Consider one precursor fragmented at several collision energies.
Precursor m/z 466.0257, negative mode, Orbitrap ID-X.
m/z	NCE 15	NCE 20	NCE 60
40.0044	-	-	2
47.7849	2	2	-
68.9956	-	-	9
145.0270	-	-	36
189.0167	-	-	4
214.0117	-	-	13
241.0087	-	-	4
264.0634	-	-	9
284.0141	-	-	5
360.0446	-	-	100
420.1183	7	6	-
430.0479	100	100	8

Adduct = [M+Cl]-
Fragments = 430.0479 C17H9F9NO2-, 214.0117 C9H3F3NO2-, 145.0270 C7H4F3-
Formula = C17H10F9NO2
Smiles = O=C(Nc1ccc(C(O)(C(F)(F)F)C(F)(F)F)cc1)c1ccc(C(F)(F)F)cc1
